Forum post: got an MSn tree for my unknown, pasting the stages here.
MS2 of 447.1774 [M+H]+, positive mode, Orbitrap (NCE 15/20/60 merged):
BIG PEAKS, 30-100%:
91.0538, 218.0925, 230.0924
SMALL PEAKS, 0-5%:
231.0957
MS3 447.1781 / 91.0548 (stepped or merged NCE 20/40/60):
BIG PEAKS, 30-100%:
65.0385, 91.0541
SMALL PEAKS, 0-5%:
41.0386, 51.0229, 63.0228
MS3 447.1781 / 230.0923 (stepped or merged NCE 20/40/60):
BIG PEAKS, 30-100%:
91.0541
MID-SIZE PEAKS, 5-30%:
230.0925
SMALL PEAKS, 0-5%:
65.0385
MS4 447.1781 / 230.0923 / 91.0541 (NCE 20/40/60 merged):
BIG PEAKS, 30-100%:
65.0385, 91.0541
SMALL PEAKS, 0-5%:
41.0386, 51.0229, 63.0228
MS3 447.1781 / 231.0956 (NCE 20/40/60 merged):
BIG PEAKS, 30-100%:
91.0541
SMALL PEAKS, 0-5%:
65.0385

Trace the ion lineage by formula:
C23H23N6O4+, minus C16H16N6O4 gives C7H7+
C23H23N6O4+, minus C11H11N3O2 gives C12H12N3O2+, minus C5H5N3O2 gives C7H7+
FORMULA	C23H22N6O4
SMILES	Nc1c(Cc2c(N)n(Cc3ccccc3)c(=O)[nH]c2=O)c(=O)[nH]c(=O)n1Cc1ccccc1
